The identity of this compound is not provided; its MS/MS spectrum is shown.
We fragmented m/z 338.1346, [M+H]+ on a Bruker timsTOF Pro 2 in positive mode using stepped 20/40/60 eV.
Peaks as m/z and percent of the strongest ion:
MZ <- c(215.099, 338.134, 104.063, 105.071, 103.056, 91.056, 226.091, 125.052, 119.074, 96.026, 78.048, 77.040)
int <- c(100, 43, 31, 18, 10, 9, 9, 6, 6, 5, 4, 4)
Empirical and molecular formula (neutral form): C16H20FN3O2S. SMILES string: CC(C)NS(=O)(=O)Cc1ccc(CNc2ncccc2F)cc1. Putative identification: 1-(4-{[(3-fluoropyridin-2-yl)amino]methyl}phenyl)-N-(propan-2-yl)methanesulfonamide.
